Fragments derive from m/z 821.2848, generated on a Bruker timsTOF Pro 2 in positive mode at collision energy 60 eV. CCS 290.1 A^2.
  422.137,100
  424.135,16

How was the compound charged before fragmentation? [2M+Na]+. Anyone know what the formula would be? C20H22ClN5O2.
